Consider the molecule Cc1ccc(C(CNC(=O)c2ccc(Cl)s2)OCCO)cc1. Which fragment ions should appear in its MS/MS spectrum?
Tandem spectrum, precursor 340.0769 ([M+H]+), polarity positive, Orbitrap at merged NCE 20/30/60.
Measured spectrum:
m/z;intensità
72.984;0.03
119.049;0.06
144.950;1.00
160.075;0.04
278.040;0.34
